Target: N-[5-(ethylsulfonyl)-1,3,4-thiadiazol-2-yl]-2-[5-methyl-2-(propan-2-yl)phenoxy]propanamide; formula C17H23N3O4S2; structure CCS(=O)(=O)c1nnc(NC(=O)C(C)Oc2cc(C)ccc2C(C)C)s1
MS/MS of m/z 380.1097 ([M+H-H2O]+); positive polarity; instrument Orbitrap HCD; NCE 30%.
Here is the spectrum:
44.0492 15
91.0536 100
92.0570 13
93.0604 2
336.0698 2
337.0642 48
380.1065 9
